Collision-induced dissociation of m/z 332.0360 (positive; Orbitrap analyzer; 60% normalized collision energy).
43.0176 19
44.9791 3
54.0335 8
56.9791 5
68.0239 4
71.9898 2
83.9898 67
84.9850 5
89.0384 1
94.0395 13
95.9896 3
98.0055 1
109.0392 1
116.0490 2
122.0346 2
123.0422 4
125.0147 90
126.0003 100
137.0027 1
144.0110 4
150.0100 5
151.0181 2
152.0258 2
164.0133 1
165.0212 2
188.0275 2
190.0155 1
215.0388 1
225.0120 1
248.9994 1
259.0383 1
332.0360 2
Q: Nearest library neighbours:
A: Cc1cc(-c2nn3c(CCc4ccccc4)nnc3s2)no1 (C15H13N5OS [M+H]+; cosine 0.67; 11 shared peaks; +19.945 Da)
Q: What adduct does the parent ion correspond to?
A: [M+H]+
Q: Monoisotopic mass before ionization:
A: 331.0295
Q: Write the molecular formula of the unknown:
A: C14H10ClN5OS
Q: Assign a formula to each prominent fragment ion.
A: 125.0147 C7H6Cl+, 54.0335 C3H4N+
Q: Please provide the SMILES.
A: Cc1cc(-c2nn3c(Cc4ccc(Cl)cc4)nnc3s2)no1
